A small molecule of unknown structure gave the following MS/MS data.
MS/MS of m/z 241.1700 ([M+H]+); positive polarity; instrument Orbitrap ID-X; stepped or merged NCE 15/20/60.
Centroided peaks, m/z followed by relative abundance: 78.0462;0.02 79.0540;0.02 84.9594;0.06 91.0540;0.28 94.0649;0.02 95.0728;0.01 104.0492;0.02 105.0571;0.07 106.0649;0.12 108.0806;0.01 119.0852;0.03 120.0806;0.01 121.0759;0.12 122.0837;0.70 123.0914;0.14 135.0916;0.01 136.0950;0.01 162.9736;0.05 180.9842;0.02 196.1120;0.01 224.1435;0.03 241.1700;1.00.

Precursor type [M+H]+; M(neutral) = 241.1700 - 1.0073 = 240.1627 Da.
A 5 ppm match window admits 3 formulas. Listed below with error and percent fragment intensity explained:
C16H20N2 +0.3 ppm, 92%
C6H18F2N8 +2.0 ppm, 88%
C13H21FN2O -4.4 ppm, 89%
On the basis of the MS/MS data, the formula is C16H20N2 (+0.3 ppm; 8 rings and double bonds).
Going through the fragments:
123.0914 C7H11N2+, loss of C9H10
122.0837 C7H10N2+, loss of C9H11
121.0759 C7H9N2+, loss of C9H12
106.0649 C7H8N+, loss of C9H13N
91.0540 C7H7+, loss of C9H14N2; benzyl/tropylium
Molecule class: Benzenoids > Benzene and substituted derivatives > Phenylpropylamines
Annotated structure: JSH-23 (C16H20N2), Cc1ccc(NCCCc2ccccc2)c(N)c1
